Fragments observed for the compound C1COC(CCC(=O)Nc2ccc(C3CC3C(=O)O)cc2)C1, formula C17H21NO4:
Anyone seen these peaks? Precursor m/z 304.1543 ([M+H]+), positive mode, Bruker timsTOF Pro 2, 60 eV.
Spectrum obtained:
strong (>30%): 79.0546 [C6H7+] 81.0702 [C6H9+] 77.0393 [C6H5+] 85.0290 [C4H5O2+] 130.0662 [C9H8N+] 115.0545 [C9H7+] 134.0617 [C8H8NO+] 106.0661 [C7H8N+] 103.0544 [C8H7+] 91.0564 [C7H7+]
medium (5-30%): 117.0589 [C8H7N+] 107.0495 [C7H7O+]
